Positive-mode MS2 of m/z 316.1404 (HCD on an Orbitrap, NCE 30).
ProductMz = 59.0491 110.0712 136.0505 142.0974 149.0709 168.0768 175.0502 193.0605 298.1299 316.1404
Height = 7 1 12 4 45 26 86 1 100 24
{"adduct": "[M+H]+", "formula": "C15H17N5O3", "groups": "amide; methoxy; benzene ring; imidazole; pyrazole", "smiles": "n1(CCOC)ccc(NC(=O)c2ccc3c(c2)[nH]c(=O)n3C)n1"}
